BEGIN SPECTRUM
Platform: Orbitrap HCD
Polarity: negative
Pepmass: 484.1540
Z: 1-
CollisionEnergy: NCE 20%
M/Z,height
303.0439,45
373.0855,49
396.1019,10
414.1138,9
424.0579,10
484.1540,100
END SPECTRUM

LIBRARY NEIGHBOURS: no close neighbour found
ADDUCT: [M-H]-
NEUTRAL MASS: 485.1630
FORMULA: C24H25ClFN5O3
PRECURSOR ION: C24H24ClFN5O3-
FRAGMENTS: 414.1138 C20H18ClFN5O2-; 373.0855 C21H14ClN4O-
CLASS: Benzodiazines
GROUPS: amide, tertiary amine, aniline nitrogen, benzene ring, pyrimidine, aryl fluoride, aryl chloride
SMILES: CN(C)CC=CC(=O)Nc1cc2c(Nc3ccc(F)c(Cl)c3)ncnc2cc1OC1CCOC1
NAME: Afatinib
